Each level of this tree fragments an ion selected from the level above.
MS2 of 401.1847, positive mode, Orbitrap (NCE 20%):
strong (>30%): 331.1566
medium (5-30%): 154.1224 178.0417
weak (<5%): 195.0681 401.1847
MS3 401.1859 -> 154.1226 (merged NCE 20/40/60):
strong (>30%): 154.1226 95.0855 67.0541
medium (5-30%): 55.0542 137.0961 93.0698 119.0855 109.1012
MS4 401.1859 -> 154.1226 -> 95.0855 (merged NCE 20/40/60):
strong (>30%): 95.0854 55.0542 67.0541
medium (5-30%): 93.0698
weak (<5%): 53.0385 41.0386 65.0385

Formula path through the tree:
C20H26ClN6O+ -(C11H10ClN5)-> C9H16NO+ -(C2H5NO)-> C7H11+
{"adduct": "[M+H]+", "formula": "C20H25ClN6O", "class": "Indoles", "smiles": "O=C(CC1(Cn2cnnn2)CCCCC1)NCCc1c[nH]c2ccc(Cl)cc12"}
